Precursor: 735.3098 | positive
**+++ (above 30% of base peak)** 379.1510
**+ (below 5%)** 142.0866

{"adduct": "[2M+Na]+", "formula": "C17H20N6O3", "smiles": "c12ncn(C)c(=O)c1c(C(=O)Nc1ncn(C3CCCCC3)n1)c(C)o2", "name": "N-(1-cyclohexyl-1H-1,2,4-triazol-3-yl)-3,6-dimethyl-4-oxo-3H,4H-furo[2,3-d]pyrimidine-5-carboxamide", "instrument": "Bruker timsTOF Pro 2", "collision_energy": "20/40/60 eV combined", "ccs": "270.3"}
